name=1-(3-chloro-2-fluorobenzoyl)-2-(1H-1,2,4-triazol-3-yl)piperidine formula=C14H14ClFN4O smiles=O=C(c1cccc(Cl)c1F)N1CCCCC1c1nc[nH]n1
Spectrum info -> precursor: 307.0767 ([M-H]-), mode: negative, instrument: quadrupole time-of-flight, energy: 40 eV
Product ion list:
(107.048, 57) (118.041, 9) (128.991, 22) (134.072, 23)
(149.999, 11) (151.005, 11) (170.034, 4) (177.079, 93)
(179.002, 5) (194.011, 7) (194.016, 2) (201.020, 3)
(206.013, 5) (218.014, 3) (232.065, 8) (258.045, 4)
(260.059, 100) (287.071, 3)
CCS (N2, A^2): 179.3
